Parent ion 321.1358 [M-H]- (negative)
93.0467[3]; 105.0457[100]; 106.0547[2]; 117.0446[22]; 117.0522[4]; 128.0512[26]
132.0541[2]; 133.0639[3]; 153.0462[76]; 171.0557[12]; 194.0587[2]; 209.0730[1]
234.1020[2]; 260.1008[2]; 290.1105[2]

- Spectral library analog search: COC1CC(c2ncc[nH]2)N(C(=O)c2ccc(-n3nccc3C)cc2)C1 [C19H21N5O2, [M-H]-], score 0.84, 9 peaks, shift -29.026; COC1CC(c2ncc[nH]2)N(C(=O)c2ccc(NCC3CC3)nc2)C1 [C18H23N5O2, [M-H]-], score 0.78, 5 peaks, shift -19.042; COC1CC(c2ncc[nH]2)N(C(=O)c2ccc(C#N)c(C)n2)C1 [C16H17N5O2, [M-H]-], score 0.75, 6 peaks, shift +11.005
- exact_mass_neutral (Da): 322.1430
- Anyone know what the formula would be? C18H18N4O2
- How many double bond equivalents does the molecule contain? 12
- Report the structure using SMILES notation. COC1CC(c2ncc[nH]2)N(C(=O)c2ccc3ncccc3c2)C1
- Instrument: Bruker timsTOF Pro 2
- Which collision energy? 40 eV
- Collision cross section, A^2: 176.6
